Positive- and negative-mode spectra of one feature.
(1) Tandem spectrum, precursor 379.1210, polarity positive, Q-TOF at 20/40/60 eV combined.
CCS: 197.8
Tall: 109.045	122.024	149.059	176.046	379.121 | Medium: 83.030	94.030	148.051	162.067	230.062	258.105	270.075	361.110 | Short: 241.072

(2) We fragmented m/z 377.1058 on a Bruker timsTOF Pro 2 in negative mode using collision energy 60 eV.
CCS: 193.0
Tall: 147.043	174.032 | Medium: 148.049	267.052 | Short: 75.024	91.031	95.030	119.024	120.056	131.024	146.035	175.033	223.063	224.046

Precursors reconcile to 378.1137 from 379.1210 as [M+H]+, 378.1131 from 377.1058 as [M-H]-.
formula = C20H15FN4O3
fragments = from the [M-H]- precursor, 267.052 C13H7N4O3-; 119.024 C6H3N2O-; 75.024 C6H3-
smiles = O=C(Nc1ccc2[nH]c(=O)[nH]c2c1)c1cccnc1OCc1ccccc1F
